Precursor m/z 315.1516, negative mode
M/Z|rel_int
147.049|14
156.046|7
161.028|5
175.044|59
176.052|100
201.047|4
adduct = [M-H]-
neutral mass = 316.1587
formula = C18H21FN2O2
fragments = 201.047 C11H6FN2O-; 176.052 C10H7FNO-; 175.044 C10H6FNO-; 161.028 C9H4FNO-; 156.046 C10H6NO-; 147.049 C9H6FN-
rdbe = 9
smiles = C1CCC(NC(=O)c2c[nH]c3c(C)cc(F)cc3c2=O)C1(C)C
instrument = Bruker timsTOF Pro 2
collision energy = 60 eV
ccs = 178.4
